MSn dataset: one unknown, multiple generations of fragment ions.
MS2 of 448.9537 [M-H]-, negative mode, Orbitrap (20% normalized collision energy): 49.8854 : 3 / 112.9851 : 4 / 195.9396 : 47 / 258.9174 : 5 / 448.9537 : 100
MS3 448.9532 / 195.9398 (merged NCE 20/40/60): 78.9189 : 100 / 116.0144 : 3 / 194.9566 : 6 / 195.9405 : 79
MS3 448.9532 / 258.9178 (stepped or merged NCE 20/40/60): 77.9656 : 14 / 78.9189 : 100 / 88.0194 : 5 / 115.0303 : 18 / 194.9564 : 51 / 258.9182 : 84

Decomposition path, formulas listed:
C14H9BrF3N4O3S-, minus C7H5F3N2O gives C7H4BrN2O2S-
{"formula": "C14H10BrF3N4O3S", "smiles": "N#Cc1cc(Br)cc(S(=O)(=O)NC(=O)Cc2ccn(CC(F)(F)F)n2)c1"}
